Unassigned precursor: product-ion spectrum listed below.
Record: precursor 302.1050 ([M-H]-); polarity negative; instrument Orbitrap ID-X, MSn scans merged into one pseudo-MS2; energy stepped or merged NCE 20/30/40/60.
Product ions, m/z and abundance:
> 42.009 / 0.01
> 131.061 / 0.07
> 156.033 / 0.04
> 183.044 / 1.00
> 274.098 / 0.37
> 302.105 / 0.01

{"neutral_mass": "303.1120", "formula": "C17H13N5O", "rdbe": "14", "groups": "benzene ring; pyridine", "name": "3-[1-(4-methylphenyl)-1H-tetraazol-5-yl]-4(1H)-quinolinone", "smiles": "Cc1ccc(-n2nnnc2-c2c[nH]c3ccccc3c2=O)cc1"}
